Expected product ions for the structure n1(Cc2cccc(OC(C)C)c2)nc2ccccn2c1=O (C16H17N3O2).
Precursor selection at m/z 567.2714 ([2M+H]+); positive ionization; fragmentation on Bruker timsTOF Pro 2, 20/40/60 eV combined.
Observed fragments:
m/z (Th)	107.0499	148.0515	149.0971	242.0933	284.1399
INTENSITY	0.120	0.057	0.145	0.233	1.000
label	C7H7O+	C7H6N3O+	C10H13O+	C13H12N3O2+	C16H18N3O2+
Collision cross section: 221.7
